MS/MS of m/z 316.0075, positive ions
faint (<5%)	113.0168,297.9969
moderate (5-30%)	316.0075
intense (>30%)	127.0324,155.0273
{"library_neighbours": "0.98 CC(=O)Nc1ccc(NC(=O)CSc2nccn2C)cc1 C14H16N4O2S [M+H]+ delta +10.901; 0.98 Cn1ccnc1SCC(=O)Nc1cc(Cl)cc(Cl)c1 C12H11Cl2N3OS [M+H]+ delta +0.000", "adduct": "[M+H]+", "candidate_formulas": "C12H11Cl2N3OS (+0.7 ppm), C9H6ClN5O6 (-1.4 ppm), C9H10N5O2PS2 (-3.6 ppm); 37 CHNOPSFCl formulas within 5 ppm", "formula": "C12H11Cl2N3OS", "fragments": "155.0273 C6H7N2OS+; 127.0324 C5H7N2S+", "smiles": "Cn1ccnc1SCC(=O)Nc1cc(Cl)ccc1Cl", "instrument": "Orbitrap ID-X", "collision_energy": "30% (normalized)"}
